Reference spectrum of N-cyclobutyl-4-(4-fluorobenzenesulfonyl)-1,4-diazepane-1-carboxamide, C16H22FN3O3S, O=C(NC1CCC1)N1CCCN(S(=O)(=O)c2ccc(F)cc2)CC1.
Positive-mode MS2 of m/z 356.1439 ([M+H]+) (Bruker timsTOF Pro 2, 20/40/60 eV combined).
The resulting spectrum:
Abundant (above 30% of base peak): 259.0920 [C11H16FN2O2S+] | Less abundant (5-30%): 99.0919 [C5H11N2+]; 95.0293 [C6H4F+]; 158.9917 [C6H4FO2S+]; 261.0891; 356.1442 [C16H23FN3O3S+] | Low abundance (below 5%): 231.0599 [C9H12FN2O2S+]; 70.0653 [C4H8N+]; 285.0707 [C12H14FN2O3S+]; 85.0763 [C4H9N2+]; 68.0495 [C4H6N+]
CCS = 177.2
